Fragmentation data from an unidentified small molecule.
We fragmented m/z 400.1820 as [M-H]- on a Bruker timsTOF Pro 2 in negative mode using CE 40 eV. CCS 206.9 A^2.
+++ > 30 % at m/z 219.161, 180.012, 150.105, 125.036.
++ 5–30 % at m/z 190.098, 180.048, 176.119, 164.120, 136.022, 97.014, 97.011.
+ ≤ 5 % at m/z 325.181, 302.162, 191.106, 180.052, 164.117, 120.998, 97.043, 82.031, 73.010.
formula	C20H27N5O2S
smiles	C1CN(c2cc(C)nc(C(C)C)n2)CCN1C(=O)CNC(=O)c1ccc(C)s1
